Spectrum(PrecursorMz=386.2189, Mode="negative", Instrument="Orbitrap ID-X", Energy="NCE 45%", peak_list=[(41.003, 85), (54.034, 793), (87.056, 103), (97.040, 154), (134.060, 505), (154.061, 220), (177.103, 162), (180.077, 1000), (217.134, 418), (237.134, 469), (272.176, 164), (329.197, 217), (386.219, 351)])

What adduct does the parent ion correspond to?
[M-H]-
Neutral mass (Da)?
387.2270
Which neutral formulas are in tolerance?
C19H33NO7 (+1.2 ppm), C20H29N5O3 (-2.2 ppm), C13H35ClN7O2P (-4.3 ppm); 24 CHNOPSFCl formulas within 5 ppm
What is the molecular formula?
C20H29N5O3
Annotate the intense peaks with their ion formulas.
237.134 C11H17N4O2-, 217.134 C13H17N2O-, 180.077 C8H10N3O2-, 177.103 C10H13N2O-, 154.061 C6H8N3O2-, 134.060 C8H8NO-, 97.040 C4H5N2O-, 54.034 C3H4N-
Name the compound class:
Organoheterocyclic compounds > Diazinanes > Piperazines
So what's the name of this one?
urapidil
2D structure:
COc1ccccc1N1CCN(CCCNc2cc(=O)n(C)c(=O)n2C)CC1
